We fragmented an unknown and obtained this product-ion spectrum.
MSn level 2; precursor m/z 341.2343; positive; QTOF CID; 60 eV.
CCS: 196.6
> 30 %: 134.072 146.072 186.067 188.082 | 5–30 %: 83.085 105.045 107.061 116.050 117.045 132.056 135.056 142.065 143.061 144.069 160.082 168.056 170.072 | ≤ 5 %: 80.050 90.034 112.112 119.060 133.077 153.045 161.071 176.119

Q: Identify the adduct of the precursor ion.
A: [M+H]+
Q: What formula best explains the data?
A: C20H28N4O
Q: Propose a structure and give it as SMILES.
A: CC(C)n1ncc2ccc(NC(=O)C3CN(C4CCCCC4)C3)cc21
Q: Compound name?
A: 1-cyclohexyl-N-[1-(propan-2-yl)-1H-indazol-6-yl]azetidine-3-carboxamide
